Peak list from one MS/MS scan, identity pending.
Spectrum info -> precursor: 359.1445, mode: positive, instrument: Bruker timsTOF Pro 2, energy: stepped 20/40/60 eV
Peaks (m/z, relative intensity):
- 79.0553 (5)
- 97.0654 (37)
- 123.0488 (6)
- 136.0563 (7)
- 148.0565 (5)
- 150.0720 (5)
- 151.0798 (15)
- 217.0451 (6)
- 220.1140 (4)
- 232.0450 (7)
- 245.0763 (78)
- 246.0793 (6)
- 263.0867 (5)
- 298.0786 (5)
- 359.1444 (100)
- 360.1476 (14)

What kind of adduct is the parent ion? [M+H]+
Precursor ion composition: C16H24FN2O4S+
Q: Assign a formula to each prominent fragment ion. 263.0867 C10H16FN2O3S+, 245.0763 C10H14FN2O2S+, 232.0450 C9H11FNO3S+, 136.0563 C8H7FN+, 97.0654 C6H9O+
Loss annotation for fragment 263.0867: C6H8O
From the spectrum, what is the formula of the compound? C16H23FN2O4S
How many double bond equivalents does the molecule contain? 6
Which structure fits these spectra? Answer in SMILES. C1(C)CN(c2ccc(S(=O)(=O)NC)cc2F)CC2(CCOCC2)O1
